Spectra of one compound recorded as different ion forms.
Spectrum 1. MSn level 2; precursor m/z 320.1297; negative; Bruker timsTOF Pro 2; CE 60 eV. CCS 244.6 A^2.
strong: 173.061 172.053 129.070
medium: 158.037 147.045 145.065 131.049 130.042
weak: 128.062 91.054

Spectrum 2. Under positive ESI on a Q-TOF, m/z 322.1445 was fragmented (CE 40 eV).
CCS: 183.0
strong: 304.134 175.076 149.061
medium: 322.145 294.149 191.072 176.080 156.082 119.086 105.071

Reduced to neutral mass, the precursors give 321.1370 from 320.1297 as [M-H]-; 321.1372 from 322.1445 as [M+H]+.
Formula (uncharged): C20H19NO3. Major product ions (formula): from the [M+H]+ precursor, 304.134 C20H18NO2+, 294.149 C19H20NO2+, 175.076 C11H11O2+, 105.071 C8H9+. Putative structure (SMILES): Cc1cc(C)c2c(=O)cc(C(=O)Nc3c(C)cccc3C)oc2c1.
